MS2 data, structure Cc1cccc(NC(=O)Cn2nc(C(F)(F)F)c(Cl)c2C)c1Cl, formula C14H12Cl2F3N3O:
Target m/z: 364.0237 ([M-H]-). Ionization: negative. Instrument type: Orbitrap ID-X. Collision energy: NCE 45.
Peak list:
S [above 30% of base peak] at m/z 182.9932	197.0089.
M [5-30%] at m/z 222.9880	127.9901	161.0234.
W [below 5%] at m/z 68.9951	140.0263	166.0056	227.0506	233.0412	364.0224	194.9932.
